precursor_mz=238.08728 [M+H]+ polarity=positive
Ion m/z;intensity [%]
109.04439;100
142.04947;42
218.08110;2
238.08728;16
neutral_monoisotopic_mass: 237.0801. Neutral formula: C12H12FNO3. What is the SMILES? c1cccc(F)c1CN1CC(C(=O)O)CC1=O. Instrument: Orbitrap ID-X. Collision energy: 20% (normalized).
